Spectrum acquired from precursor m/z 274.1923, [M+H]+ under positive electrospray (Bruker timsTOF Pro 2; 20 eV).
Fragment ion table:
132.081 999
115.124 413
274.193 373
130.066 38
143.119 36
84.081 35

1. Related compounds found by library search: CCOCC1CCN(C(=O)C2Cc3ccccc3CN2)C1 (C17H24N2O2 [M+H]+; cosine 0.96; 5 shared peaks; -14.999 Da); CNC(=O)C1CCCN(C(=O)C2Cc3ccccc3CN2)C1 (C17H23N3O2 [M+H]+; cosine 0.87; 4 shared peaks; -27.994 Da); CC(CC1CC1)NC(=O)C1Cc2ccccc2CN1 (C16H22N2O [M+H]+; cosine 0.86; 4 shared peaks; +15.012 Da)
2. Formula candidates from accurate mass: C14H28NO2P (-2.7 ppm), C16H23N3O (+3.3 ppm), C11H23F4N3 (+8.1 ppm), C13H27N3OS (-9.0 ppm); 7 CHNOPSFCl formulas within 10 ppm
3. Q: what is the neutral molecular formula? C16H23N3O
4. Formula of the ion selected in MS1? C16H24N3O+
5. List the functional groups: amide, secondary amine, benzene ring, pyrrolidine
6. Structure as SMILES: CNCC1CCN(C(=O)C2Cc3ccccc3CN2)C1
7. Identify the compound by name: methyl({[1-(1,2,3,4-tetrahydroisoquinoline-3-carbonyl)pyrrolidin-3-yl]methyl})amine
